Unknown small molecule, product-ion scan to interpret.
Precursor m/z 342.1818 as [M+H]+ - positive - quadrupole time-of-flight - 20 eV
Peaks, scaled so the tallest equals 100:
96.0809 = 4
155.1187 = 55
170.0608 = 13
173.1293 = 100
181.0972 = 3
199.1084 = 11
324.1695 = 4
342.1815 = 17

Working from [M+H]+: M = 342.1818 - 1.0073 = 341.1745 Da.
Against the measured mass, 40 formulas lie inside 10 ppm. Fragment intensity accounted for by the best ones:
C16H24FN3O4 -1.6 ppm, 100%
C19H23N3O3 +1.7 ppm, 100%
C12H20FN9O2 +6.2 ppm, 100%
C15H19N9O +9.6 ppm, 100%
Fragment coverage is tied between C19H23N3O3 and C15H19N9O; the assignment is C19H23N3O3 (+1.7 ppm, RDBE 10).
Identify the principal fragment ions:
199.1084 C9H15N2O3+, loss of C10H9N
173.1293 C8H17N2O2+, loss of C11H7NO
170.0608 C11H8NO+, loss of C8H16N2O2
155.1187 C8H15N2O+, loss of C11H9NO2
96.0809 C6H10N+, loss of C13H14N2O3
Annotation: c1ccc(-c2ccc(C(=O)N3CCCC(O)(CC(=O)NC)C3)[nH]2)cc1, C19H23N3O3
